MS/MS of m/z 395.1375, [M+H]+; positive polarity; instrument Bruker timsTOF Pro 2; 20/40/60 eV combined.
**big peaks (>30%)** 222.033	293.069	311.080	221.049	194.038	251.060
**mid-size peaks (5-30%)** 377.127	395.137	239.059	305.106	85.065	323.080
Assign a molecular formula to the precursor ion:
C19H24ClN2O5+
Key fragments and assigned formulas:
377.127 C19H22ClN2O4+, 311.080 C14H16ClN2O4+, 305.106 C16H18ClN2O2+, 293.069 C14H14ClN2O3+, 239.059 C11H12ClN2O2+, 222.033 C11H9ClNO2+, 221.049 C11H10ClN2O+, 194.038 C10H9ClNO+
Formula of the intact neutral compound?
C19H23ClN2O5
Number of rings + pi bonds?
9
What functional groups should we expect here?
carboxylic acid; amide; lactam; benzene ring; aryl chloride
Proposed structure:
Clc1ccc(N2CCC(C(=O)N(CCC(=O)O)C3CCOCC3)C2=O)cc1
